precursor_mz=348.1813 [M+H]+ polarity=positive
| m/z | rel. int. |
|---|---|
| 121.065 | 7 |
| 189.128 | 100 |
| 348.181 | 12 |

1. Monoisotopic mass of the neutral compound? 347.1733
2. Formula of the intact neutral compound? C19H25NO5
3. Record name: 4-[1-(4-methoxyphenyl)cyclohexanecarbonyl]morpholine-2-carboxylic acid
4. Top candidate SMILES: COc1ccc(C2(C(=O)N3CCOC(C(=O)O)C3)CCCCC2)cc1
5. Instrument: Bruker timsTOF Pro 2
6. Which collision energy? 20 eV
7. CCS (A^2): 177.7
